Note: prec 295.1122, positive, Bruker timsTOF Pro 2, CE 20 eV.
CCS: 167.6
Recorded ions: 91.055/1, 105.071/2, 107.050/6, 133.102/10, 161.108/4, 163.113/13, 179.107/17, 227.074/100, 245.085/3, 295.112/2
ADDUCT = [M+H]+
FORMULA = C14H18N2O3S
SMILES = COc1ccc(S(=O)(=O)n2cccn2)cc1C(C)(C)C
